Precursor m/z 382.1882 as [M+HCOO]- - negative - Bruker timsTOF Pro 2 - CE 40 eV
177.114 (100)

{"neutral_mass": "337.1903", "formula": "C19H23N5O", "precursor_ion": "C20H24N5O3-", "smiles": "c1ccc2c(c1)CC(NC(=O)N1CCC(Nc3cccnn3)CC1)C2"}
